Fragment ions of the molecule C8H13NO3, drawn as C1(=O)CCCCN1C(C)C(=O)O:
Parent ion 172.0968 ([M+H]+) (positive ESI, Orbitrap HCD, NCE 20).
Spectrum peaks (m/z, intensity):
172.0967:71[C8H14NO3+] 154.0860:98[C8H12NO2+] 126.0910:999[C7H12NO+] 98.0961:77[C6H12N+]
